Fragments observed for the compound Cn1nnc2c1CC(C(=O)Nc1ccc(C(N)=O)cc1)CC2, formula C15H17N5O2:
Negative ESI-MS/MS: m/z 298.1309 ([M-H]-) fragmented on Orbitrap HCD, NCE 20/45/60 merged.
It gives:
298.1307: 100 | 135.0562: 17 | 92.0501: 12 | 41.9981: 5
